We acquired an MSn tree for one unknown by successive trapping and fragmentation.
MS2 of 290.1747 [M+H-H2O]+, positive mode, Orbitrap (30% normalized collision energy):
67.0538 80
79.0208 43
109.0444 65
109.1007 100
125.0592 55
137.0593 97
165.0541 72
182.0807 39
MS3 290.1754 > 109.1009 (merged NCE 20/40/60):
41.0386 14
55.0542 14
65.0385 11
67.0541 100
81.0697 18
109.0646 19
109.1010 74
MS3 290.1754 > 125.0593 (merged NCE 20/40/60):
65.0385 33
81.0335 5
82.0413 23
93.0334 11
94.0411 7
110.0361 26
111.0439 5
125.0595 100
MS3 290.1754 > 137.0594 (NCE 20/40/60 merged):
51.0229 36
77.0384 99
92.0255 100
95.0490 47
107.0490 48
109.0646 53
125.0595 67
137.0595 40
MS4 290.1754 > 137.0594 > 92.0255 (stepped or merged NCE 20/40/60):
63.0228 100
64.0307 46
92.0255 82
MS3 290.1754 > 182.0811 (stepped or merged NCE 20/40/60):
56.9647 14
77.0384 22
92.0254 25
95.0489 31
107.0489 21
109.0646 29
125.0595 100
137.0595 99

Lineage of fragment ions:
C17H24NO3+ -(C9H11NO3)-> C8H13+
C17H24NO3+ -(C10H15NO)-> C7H9O2+
C17H24NO3+ -(C9H15NO)-> C8H9O2+ -(C2H5O)-> C6H4O+
C17H24NO3+ -(C8H12)-> C9H12NO3+
formula	C17H25NO4
smiles	COc1cccc(OCC(=O)NCC(O)C2CCCCC2)c1
